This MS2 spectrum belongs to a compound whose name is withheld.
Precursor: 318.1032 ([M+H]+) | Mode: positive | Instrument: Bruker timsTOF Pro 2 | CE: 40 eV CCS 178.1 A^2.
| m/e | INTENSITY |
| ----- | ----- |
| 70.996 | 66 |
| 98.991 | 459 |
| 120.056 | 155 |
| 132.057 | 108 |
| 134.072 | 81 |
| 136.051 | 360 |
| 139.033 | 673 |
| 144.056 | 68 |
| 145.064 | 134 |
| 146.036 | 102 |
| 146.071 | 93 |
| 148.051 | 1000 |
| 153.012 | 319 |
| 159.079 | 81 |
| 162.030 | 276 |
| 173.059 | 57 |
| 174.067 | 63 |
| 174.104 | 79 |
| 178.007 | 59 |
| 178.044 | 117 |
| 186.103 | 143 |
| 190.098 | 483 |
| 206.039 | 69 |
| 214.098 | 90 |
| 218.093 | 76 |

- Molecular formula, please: C14H15N5O2S
- SMILES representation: Cc1nnsc1C(=O)N1CC(C)(C)C(=O)Nc2ccncc21
